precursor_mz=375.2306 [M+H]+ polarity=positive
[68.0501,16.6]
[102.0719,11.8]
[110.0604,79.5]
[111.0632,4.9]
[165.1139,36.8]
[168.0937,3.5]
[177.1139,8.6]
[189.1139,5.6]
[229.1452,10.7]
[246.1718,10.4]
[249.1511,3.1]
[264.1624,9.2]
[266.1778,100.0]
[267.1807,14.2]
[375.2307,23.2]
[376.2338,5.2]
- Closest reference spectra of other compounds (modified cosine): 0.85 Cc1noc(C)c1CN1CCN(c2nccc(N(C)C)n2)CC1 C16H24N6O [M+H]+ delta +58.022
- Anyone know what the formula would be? C19H27FN6O
- From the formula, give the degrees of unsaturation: 9
- Candidate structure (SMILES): Cc1noc(C)c1CN1CC(F)CC1CNc1cc(N2CCCC2)ncn1
- MS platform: Bruker timsTOF Pro 2
- Collision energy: 40 eV
- CCS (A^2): 189.9
